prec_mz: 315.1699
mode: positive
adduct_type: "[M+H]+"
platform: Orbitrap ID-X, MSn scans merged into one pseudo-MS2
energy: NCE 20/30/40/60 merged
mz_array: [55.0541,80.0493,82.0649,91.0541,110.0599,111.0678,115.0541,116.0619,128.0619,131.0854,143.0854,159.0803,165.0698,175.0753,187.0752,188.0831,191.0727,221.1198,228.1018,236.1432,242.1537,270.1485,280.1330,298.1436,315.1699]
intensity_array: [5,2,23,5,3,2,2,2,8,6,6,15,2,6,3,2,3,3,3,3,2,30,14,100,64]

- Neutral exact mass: 314.1630
- Formula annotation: C18H22N2O3
- Ion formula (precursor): C18H23N2O3+
- Assign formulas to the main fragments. 298.1436 C18H20NO3+, 280.1330 C18H18NO2+, 270.1485 C17H20NO2+, 159.0803 C11H11O+, 82.0649 C5H8N+
- Compound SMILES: Cc1ccc2c(CN3CCC(C(N)=O)CC3)cc(=O)oc2c1C
